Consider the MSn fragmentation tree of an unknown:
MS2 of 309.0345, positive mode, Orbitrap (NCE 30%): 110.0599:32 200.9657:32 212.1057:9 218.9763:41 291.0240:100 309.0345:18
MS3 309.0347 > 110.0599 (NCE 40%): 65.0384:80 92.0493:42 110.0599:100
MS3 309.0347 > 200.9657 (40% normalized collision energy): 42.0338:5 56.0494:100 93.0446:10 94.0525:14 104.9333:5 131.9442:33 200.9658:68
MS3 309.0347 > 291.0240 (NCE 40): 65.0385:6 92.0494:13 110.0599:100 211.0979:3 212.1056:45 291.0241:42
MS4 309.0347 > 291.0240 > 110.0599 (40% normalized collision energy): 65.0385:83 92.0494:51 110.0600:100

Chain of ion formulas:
C12H14BrN4O+ -(C6H8N2)-> C6H6BrN2O+
C12H14BrN4O+ -(H2O)-> C12H12BrN4+
Adduct	[M+H]+
Formula	C12H13BrN4O
Smiles	Cc1c(Br)c(C(=O)NCc2ccccn2)nn1C
